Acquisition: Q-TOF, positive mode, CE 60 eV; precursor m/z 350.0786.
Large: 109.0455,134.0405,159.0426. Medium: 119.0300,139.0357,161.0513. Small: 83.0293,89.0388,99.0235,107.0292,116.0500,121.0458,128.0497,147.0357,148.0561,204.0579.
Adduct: [M+H]+
Candidate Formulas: C13H14F3N3O3S (+1.5 ppm), C14H15F3NO4P (+6.4 ppm), C21H13F2NS (-6.7 ppm); 104 CHNOPSFCl formulas within 10 ppm
Formula: C13H14F3N3O3S
Fragments: 159.0426 C8H6F3+; 139.0357 C8H5F2+
Smiles: CCCn1c(O)nnc1S(=O)(=O)Cc1ccccc1C(F)(F)F
